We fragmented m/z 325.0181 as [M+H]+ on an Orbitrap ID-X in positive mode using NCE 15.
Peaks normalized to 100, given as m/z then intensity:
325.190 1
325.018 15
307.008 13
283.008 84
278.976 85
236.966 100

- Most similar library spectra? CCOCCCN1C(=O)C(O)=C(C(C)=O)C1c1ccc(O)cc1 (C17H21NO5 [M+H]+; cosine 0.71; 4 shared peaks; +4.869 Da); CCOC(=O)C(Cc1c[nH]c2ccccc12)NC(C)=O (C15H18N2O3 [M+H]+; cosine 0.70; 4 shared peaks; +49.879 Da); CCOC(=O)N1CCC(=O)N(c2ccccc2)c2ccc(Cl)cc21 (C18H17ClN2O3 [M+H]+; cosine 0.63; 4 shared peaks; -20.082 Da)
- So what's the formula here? C13H13BrN2O3
- What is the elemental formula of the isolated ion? C13H14BrN2O3+
- Give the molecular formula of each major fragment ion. 307.008 C13H12BrN2O2+, 283.008 C11H12BrN2O2+, 278.976 C11H8BrN2O2+, 236.966 C9H6BrN2O+
- Can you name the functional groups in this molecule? ester, amide, benzene ring, indole, aryl bromide
- Elucidated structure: CCOC(=O)c1[nH]c2ccc(Br)cc2c1NC(C)=O
